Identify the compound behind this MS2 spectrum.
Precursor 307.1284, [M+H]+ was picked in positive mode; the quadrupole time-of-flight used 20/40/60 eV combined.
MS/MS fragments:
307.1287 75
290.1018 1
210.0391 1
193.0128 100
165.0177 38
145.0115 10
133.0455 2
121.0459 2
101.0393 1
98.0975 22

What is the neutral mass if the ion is [M+H]+? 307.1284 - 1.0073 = 306.1211 Da.
10 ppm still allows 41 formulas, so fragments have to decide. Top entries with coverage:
C13H20F2N2O2S -0.8 ppm, 100%
C10H19ClN6O3 +1.3 ppm, 99%
C16H19FN2OS +3.0 ppm, 100%
Fragment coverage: C16H19FN2OS equals C13H20F2N2O2S. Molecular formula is C16H19FN2OS (+3.0 ppm, RDBE 8).
Annotated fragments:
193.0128 C10H6FOS+, loss of C6H14N2
165.0177 C9H6FS+, loss of C7H14N2O
98.0975 C6H12N+, loss of C10H8FNOS
Suggested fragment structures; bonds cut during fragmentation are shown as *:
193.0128 *C(=O)c1sc2cccc(F)c2c1C
165.0177 *c1sc2cccc(F)c2c1C
98.0975 *C1CCNCC1C
Record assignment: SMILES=Cc1c(C(=O)NC2CCNCC2C)sc2cccc(F)c12; formula=C16H19FN2OS
